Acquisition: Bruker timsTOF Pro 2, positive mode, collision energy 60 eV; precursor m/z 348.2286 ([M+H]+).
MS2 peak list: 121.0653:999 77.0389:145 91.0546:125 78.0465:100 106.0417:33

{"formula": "C19H29N3O3", "smiles": "N(CCNC(=O)CC1CCCC1)C(=O)N(C)Cc1ccc(OC)cc1"}
